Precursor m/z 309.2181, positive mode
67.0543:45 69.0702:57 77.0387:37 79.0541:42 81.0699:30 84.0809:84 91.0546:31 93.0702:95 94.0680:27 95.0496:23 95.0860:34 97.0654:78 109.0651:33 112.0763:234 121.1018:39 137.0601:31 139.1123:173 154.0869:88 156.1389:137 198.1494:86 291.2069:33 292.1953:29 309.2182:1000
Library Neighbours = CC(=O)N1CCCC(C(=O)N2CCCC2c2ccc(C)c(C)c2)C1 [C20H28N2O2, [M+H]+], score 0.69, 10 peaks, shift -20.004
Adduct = [M+H]+
Neutral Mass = 308.2100
Formula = C17H28N2O3
Fragments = 198.1494 C11H20NO2+; 156.1389 C9H18NO+; 154.0869 C8H12NO2+; 139.1123 C9H15O+; 112.0763 C6H10NO+; 97.0654 C6H9O+; 93.0702 C7H9+; 84.0809 C5H10N+
Smiles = CC1(C)C(NC(=O)CC2CCCCC(=O)N2)C2CCCOC21
Instrument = Bruker timsTOF Pro 2
Collision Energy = stepped 20/40/60 eV
Ccs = 180.6
